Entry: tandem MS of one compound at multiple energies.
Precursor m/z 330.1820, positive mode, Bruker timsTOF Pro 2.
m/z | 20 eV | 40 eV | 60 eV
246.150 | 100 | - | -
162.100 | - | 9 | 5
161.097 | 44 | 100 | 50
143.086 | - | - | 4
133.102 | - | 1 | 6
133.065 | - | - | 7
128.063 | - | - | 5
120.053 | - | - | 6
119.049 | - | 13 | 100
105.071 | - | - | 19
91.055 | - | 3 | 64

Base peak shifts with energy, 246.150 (C15H20NO2+) first, then 119.049 (C8H7O+) at the top of the ramp.
Adduct: [M+H]+
Fragments: 246.150 C15H20NO2+; 161.097 C11H13O+; 119.049 C8H7O+; 105.071 C8H9+; 91.055 C7H7+
Formula: C18H23N3O3
Smiles: c12c(CN3CC(O)CC3c3nnc(C)o3)cccc1CC(C)(C)O2
